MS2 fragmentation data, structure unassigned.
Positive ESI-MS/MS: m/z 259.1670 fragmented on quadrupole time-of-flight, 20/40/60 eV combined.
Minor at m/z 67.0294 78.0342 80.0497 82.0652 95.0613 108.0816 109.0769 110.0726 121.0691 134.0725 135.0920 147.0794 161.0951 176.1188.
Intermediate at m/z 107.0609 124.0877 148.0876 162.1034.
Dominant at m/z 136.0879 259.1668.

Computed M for [M+H]+: 259.1670 - 1.0073 = 258.1597
A 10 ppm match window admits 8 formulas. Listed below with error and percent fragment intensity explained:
C13H18N6 +1.7 ppm, 98%
C10H19FN6O -2.8 ppm, 69%
C12H23ClN4 -5.4 ppm, 26%
C12H22N2O4 +6.8 ppm, 52%
C17H22O2 -8.7 ppm, 74%
The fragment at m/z 107.0609 argues against C17H22O2, since only C13H18N6 gives a fit, namely C6H7N2+.
We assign C13H18N6, which fits the MS/MS peaks best (+1.7 ppm; RDBE = 8).
Annotated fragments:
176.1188 C10H14N3+, loss of C3H5N3
162.1034 C9H12N3+, loss of C4H7N3
148.0876 C8H10N3+, loss of C5H9N3
136.0879 C7H10N3+, loss of C6H9N3
124.0877 C6H10N3+, loss of C7H9N3
110.0726 C5H8N3+, loss of C8H11N3
107.0609 C6H7N2+, loss of C7H12N4
Fragments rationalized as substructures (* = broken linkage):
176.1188 *CCC(C*)Nc1nc(C)cc(C)n1
136.0879 *C1CCc2nc(C)nn2C1
124.0877 *Nc1nc(C)cc(C)n1
107.0609 *c1nc(C)cc(C)n1
All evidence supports C13H18N6 with the connectivity Cc1cc(C)nc(NC2CCc3nc(C)nn3C2)n1.
